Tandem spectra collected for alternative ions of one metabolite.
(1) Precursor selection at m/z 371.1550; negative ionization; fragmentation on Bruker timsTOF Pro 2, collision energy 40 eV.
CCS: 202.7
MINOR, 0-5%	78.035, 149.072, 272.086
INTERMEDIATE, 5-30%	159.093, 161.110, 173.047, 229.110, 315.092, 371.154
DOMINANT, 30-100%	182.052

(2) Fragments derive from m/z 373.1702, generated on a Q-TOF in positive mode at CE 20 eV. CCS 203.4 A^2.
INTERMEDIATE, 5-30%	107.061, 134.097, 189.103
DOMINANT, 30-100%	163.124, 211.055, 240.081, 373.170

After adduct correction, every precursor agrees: 372.1623 from 371.1550 as [M-H]-; 372.1629 from 373.1702 as [M+H]+.
Assigned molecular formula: C19H24N4O2S. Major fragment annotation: from the [M+H]+ precursor, 189.103 C11H13N2O+, 163.124 C10H15N2+, 134.097 C9H12N+, 107.061 C6H7N2+. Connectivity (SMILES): CC1(C)CN(C(=O)Nc2ncc(C3CCOCC3)s2)C1c1ccncc1. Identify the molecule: 3,3-dimethyl-N-[5-(oxan-4-yl)-1,3-thiazol-2-yl]-2-(pyridin-4-yl)azetidine-1-carboxamide.
